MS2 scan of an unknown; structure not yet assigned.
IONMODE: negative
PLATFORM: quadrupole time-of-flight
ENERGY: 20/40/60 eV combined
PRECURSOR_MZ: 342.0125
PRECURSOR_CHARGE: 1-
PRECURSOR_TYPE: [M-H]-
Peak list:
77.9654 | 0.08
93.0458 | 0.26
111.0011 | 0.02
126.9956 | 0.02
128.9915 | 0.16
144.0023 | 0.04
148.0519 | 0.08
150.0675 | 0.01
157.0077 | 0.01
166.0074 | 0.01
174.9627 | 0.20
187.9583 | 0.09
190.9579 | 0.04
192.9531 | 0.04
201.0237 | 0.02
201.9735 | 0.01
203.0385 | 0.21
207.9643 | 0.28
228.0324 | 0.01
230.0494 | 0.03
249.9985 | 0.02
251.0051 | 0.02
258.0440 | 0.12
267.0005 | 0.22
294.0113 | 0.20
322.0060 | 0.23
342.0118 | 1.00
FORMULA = C13H11ClFN3O3S
SMILES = O=C(CNS(=O)(=O)c1cc(Cl)ccc1F)Nc1cccnc1
